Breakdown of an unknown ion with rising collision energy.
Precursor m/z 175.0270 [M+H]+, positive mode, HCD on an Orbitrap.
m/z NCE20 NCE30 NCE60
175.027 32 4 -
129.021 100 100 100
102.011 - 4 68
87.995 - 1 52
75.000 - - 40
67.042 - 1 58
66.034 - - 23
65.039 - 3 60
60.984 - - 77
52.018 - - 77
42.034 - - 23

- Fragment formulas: 129.021 C5H6ClN2+, 66.034 C4H4N+
- What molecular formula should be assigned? C6H7ClN2O2
- Top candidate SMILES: Clc1cnn(CC(=O)O)c1C
